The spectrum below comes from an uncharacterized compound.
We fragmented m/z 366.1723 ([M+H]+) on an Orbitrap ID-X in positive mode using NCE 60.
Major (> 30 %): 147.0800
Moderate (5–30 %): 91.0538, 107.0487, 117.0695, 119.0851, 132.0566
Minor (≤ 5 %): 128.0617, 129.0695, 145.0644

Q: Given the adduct [M+H]+, what is the neutral mass? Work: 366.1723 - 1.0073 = 365.1650 Da.
Mass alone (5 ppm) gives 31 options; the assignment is C19H27NO4S, error -2.9 ppm, RDBE 7.
Which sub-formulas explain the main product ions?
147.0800 C10H11O+, loss of C9H17NO3S
132.0566 C9H8O+, loss of C10H20NO3S
128.0617 C10H8+, loss of C9H20NO4S
119.0851 C9H11+, loss of C10H17NO4S
117.0695 C9H9+, loss of C10H19NO4S
107.0487 C7H7O+, loss of C12H21NO3S; hydroxybenzyl
91.0538 C7H7+, loss of C12H21NO4S; benzyl/tropylium
Pieces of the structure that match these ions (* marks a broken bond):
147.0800 *CCc1ccc2c(c1)CCO2
132.0566 *Cc1ccc2c(c1)CCO2
Annotation: C1COc2ccc(CCS(=O)(=O)N3CCC4(CC(OCC)C4)C3)cc21, C19H27NO4S
WARNING: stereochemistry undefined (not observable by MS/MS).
